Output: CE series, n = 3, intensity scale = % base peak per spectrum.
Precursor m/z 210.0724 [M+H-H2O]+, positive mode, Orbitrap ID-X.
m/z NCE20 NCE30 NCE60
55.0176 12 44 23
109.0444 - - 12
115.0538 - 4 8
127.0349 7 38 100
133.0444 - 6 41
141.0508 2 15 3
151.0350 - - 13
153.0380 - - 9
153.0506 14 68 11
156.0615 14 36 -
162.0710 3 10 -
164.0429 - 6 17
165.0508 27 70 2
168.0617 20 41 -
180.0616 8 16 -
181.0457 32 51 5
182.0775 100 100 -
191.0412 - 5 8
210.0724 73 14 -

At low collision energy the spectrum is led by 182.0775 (C10H10F2N+); at high energy, 127.0349 (C7H5F2+) takes over.
{"formula": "C11H11F2NO2", "smiles": "c1cc(C2CNCC2C(=O)O)c(F)cc1F", "name": "(3S,4R)-4-(2,4-DIFLUOROPHENYL)PYRROLIDINE-3-CARBOXYLIC ACID"}
